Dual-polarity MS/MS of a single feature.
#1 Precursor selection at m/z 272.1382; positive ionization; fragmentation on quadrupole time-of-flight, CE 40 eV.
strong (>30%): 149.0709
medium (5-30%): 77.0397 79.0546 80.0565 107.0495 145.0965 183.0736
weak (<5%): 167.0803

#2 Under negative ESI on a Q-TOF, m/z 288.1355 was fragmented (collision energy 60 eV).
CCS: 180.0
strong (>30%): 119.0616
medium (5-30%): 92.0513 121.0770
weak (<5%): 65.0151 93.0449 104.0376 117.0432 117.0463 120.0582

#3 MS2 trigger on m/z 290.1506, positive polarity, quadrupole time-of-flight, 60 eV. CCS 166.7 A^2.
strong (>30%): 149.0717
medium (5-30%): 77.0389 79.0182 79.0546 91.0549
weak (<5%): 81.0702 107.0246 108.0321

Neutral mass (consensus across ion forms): 289.1415 from 272.1382 as [M+H-H2O]+, 289.1428 from 288.1355 as [M-H]-, 289.1433 from 290.1506 as [M+H]+
So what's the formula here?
C15H19N3O3
What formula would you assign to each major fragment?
from the [M+H]+ precursor, 149.0717 C8H9N2O+; 91.0549 C7H7+; 79.0546 C6H7+; 79.0182 C5H3O+; 77.0389 C6H5+
Canonical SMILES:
O=C(NC1CC(C(=O)O)C2CC12)c1cc2n(n1)CCCC2
